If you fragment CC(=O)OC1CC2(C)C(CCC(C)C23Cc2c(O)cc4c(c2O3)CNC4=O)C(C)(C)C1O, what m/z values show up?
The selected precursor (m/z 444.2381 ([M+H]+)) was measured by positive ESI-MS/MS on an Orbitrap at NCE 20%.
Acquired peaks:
384.217 (100, C23H30NO4+), 178.050 (38, C9H8NO3+), 366.207 (6, C23H28NO3+), 230.082 (3, C13H12NO3+), 444.237 (2, C25H34NO6+)
